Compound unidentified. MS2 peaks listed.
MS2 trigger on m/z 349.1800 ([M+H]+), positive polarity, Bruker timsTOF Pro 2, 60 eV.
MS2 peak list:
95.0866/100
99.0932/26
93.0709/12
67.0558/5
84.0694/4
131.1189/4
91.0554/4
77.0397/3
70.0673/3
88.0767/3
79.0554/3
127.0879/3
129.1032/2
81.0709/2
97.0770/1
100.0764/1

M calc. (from [M+H]+): 349.1800 - 1.0073 = 348.1727 Da
Accurate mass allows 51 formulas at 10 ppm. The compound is C15H28N2O5S (+2.4 ppm, 3 rings plus double bonds).
Top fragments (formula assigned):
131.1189 C6H15N2O+, loss of C9H14O4S
99.0932 C5H11N2+, loss of C10H18O5S
95.0866 C7H11+, loss of C8H18N2O5S
93.0709 C7H9+, loss of C8H20N2O5S
91.0554 C7H7+, loss of C8H22N2O5S
84.0694 C4H8N2+, loss of C11H21O5S
67.0558 C5H7+, loss of C10H22N2O5S
Which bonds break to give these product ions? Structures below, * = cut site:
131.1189 *N1CCN(CCO)CC1
99.0932 *CN1CCN(*)CC1
95.0866 *CC1(*)CCCCC1
93.0709 *CC1(*)CCCCC1
Spectrum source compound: C1(CS(=O)(=O)N2CCN(CCO)CC2)(C(=O)OC)CCCCC1, C15H28N2O5S.
